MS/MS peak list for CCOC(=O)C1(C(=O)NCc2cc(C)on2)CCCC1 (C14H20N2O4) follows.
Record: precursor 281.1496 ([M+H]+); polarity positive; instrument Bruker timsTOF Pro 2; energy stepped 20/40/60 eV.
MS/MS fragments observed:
65.0392 4 C5H5+
67.0548 38 C5H7+
95.0496 43 C6H7O+
96.0452 37 C5H6NO+
98.0606 4 C5H8NO+
113.0698 71 C5H9N2O+
139.0506 48 C6H7N2O2+
141.0915 36 C8H13O2+
169.0861 5 C9H13O3+
189.1026 10 C11H13N2O+
191.1181 8 C11H15N2O+
207.1131 30 C11H15N2O2+
235.1081 100 C12H15N2O3+
263.1396 9 C14H19N2O3+
281.1496 7 C14H21N2O4+
